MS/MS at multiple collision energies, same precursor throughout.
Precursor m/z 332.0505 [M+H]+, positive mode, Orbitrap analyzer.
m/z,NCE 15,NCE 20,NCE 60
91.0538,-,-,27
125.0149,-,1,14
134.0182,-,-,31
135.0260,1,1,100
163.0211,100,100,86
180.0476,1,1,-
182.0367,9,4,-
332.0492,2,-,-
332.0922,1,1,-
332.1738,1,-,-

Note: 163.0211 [C9H7OS+] is the top peak at low CE, replaced by 135.0260 [C8H7S+] once the energy is high.
fragments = 163.0211 C9H7OS+; 135.0260 C8H7S+; 134.0182 C8H6S+; 125.0149 C7H6Cl+; 91.0538 C7H7+
formula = C17H14ClNO2S
smiles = O=C(Cc1ccccc1Cl)NCc1cc(-c2ccoc2)cs1
